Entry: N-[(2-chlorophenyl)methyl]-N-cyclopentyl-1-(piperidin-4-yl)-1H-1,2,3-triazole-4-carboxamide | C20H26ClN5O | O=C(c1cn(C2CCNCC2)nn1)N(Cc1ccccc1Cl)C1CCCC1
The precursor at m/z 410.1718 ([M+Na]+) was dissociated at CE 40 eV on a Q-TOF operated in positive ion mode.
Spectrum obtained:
106.0731  4
160.0828  4 [C7H11N3Na+]
170.0953  3 [C12H12N+]
171.0559  4
180.0405  9 [C10H7NNaO+]
195.0516  5
201.1016  4
220.0979  5
245.0627  13
262.1035  18
326.1579  5
327.0985  38 [C15H17ClN4NaO+]
327.1174  9
342.1068  7 [C15H18ClN5NaO+]
410.1721  100 [C20H26ClN5NaO+]
